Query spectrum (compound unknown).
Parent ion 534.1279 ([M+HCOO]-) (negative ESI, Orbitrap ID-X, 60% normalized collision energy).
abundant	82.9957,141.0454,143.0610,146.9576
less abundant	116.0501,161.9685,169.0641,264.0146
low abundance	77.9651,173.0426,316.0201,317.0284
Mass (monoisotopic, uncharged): 489.1293
Formula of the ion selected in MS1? C26H24N5O4S2-
Peak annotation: 161.9685 C4H4NO2S2-; 146.9576 C4H3O2S2-; 82.9957 C4H3S-
Which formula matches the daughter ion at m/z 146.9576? C4H3O2S2-
What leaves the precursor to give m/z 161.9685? C22H20N4O2
Which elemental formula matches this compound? C25H23N5O2S2
Unsaturation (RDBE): 17
What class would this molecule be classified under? Organoheterocyclic compounds > Benzodiazepines > 1,4-benzodiazepines
List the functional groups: aniline nitrogen; nitrile; sulfonamide; benzene ring; thiophene; imidazole
Resolved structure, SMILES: N#Cc1ccc2c(c1)CN(S(=O)(=O)c1cccs1)C(Cc1ccccc1)CN2Cc1cnc[nH]1
